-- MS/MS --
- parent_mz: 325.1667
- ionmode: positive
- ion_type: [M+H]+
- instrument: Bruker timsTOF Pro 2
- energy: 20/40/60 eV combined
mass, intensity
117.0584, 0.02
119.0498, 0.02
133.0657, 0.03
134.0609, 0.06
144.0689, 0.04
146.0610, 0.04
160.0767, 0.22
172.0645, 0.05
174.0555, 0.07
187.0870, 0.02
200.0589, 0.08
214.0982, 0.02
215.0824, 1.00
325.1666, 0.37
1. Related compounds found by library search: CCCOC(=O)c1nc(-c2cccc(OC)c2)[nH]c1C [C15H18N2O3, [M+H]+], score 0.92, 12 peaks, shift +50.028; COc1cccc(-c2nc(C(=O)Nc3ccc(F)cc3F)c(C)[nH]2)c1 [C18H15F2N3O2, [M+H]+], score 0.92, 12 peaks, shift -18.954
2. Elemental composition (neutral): C18H20N4O2
3. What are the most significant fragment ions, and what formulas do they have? 215.0824 C12H11N2O2+, 200.0589 C11H8N2O2+, 172.0645 C10H8N2O+
4. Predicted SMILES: COc1cccc(-c2nc(C(=O)NC3CCC(C#N)C3)c(C)[nH]2)c1
5. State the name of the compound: N-(3-cyanocyclopentyl)-2-(3-methoxyphenyl)-5-methyl-1H-imidazole-4-carboxamide
